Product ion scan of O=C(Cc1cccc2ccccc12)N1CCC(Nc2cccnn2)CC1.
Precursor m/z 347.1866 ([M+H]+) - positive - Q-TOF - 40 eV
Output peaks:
peak_mz,rel_int
82.065,47
84.081,308
96.056,279
115.054,40
141.070,999
162.103,108
179.130,177
182.097,34
